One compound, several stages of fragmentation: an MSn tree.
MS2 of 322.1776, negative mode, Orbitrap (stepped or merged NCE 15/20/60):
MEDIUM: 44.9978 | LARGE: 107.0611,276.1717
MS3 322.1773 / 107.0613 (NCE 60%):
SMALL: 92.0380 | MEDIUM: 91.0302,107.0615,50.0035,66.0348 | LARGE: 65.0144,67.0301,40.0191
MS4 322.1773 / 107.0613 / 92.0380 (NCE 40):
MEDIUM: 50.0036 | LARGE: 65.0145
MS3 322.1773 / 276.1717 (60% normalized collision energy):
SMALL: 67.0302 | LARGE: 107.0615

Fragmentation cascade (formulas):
C16H24N3O4-, minus C10H17NO4 gives C6H7N2-, minus CH3 gives C5H4N2-
C16H24N3O4-, minus CH2O2 gives C15H22N3O2-
Adduct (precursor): [M+HCOO]-. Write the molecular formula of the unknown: C15H23N3O2. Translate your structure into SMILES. Cc1cc(NC(=O)NC2CC(C)(C)OC2(C)C)ccn1. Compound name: 1-(2-methylpyridin-4-yl)-3-(2,2,5,5-tetramethyloxolan-3-yl)urea.
